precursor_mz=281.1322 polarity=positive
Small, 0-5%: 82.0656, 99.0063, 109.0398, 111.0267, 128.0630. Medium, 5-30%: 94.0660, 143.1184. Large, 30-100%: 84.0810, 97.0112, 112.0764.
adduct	[M+H]+
candidate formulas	C14H20N2O2S (+1.3 ppm), C9H15F3N6O (-3.6 ppm), C11H22Cl2N4 (+9.9 ppm); 24 CHNOPSFCl formulas within 10 ppm
formula	C14H20N2O2S
groups	amide; piperidine; thiophene
smiles	CNC(=O)C1CCN(C(=O)CCc2cccs2)CC1
instrument	Bruker timsTOF Pro 2
collision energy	40 eV
ccs	162.9
